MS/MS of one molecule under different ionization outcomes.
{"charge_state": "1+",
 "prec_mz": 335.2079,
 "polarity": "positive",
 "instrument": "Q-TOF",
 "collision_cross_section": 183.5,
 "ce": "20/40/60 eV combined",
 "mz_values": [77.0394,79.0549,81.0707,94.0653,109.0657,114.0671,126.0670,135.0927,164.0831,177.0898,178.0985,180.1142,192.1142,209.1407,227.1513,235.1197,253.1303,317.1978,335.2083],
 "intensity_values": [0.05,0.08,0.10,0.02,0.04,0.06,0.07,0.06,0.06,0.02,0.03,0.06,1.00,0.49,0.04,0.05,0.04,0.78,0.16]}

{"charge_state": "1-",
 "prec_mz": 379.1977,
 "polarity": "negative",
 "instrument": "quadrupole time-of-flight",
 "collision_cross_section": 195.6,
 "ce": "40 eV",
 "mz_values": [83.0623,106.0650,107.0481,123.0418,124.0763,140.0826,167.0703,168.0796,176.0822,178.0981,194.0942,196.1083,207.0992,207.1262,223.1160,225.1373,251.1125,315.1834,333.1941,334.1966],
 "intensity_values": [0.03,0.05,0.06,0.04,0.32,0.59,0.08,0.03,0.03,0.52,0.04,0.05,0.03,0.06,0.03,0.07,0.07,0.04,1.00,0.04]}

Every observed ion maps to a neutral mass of 334.2006 from 335.2079 as [M+H]+; 334.1995 from 379.1977 as [M+HCOO]-.
1. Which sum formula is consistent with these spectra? C17H26N4O3
2. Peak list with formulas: from the [M+H]+ precursor, 317.1978 C17H25N4O2+, 209.1407 C10H17N4O+, 192.1142 C10H14N3O+, 81.0707 C6H9+, 79.0549 C6H7+
3. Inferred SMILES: C1C(c2nn(C)c(=O)n2C)CC(O)C1CNC(=O)C=C1CCCC1
